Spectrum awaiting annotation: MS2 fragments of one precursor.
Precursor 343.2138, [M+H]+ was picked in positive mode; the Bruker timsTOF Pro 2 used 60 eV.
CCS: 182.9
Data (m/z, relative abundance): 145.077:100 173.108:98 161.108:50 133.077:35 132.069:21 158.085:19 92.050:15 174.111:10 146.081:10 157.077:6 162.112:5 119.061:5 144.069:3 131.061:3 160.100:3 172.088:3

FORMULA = C19H26N4O2
NAME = 2-(cyclobutylformamido)-N-[2-(1-ethyl-1H-1,3-benzodiazol-2-yl)ethyl]propanamide
SMILES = CCn1c(CCNC(=O)C(C)NC(=O)C2CCC2)nc2ccccc21
